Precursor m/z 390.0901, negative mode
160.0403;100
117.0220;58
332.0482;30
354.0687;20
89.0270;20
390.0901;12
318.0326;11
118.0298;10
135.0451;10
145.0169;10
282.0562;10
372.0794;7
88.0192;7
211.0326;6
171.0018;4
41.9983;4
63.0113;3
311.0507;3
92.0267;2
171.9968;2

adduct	[M-H]-
formula	C20H19ClFNO4
precursor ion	C20H18ClFNO4-
fragments	354.0687 C20H14ClFNO2-; 160.0403 C9H6NO2-; 135.0451 C8H7O2-; 118.0298 C7H4NO-; 117.0220 C7H3NO-
diagnostic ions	41.9983 = cyanate
rdbe	11
smiles	CC(=O)c1ccc2c(c1)C(NC(=O)c1ccc(F)c(Cl)c1)C(O)C(C)(C)O2
name	Tonabersat
instrument	Orbitrap ID-X, MSn scans merged into one pseudo-MS2
collision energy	stepped or merged NCE 20/30/40/60
